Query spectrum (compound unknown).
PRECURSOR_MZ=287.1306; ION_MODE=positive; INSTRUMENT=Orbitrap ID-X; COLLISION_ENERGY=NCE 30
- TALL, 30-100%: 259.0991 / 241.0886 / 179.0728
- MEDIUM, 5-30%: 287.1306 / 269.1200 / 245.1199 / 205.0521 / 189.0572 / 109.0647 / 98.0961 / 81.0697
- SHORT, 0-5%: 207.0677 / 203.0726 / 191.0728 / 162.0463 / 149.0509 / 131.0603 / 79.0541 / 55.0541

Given [M+H]+, one obtains M = 287.1306 - 1.0073 = 286.1233 Da.
Tolerance 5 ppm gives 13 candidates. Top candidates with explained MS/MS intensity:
C15H15FN4O +1.2 ppm, 100%
C8H23N4O3PS +1.7 ppm, 95%
C7H19FN6O3S +3.4 ppm, 96%
Given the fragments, C15H15FN4O is the most plausible formula (+1.2 ppm; RDBE 10).
Annotated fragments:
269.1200 C15H14FN4+, loss of water (H2O)
259.0991 C13H12FN4O+, loss of ethylene (C2H4)
245.1199 C13H14FN4+, loss of C2H2O
241.0886 C13H10FN4+, loss of C2H6O
205.0521 C9H6FN4O+, loss of C6H10
179.0728 C8H8FN4+, loss of C7H8O
109.0647 C7H9O+, loss of C8H7FN4
98.0961 C6H12N+, loss of C9H4FN3O
81.0697 C6H9+, loss of C9H7FN4O
Each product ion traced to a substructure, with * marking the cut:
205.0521 *C(=O)Nc1ccn(-c2ncccc2F)n1
179.0728 *Nc1ccn(-c2ncccc2F)n1
109.0647 *C(=O)C1CC12CCC2
81.0697 *C1CC12CCC2
The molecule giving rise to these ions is c1cc(NC(=O)C2CC23CCC3)nn1-c1ncccc1F (C15H15FN4O).
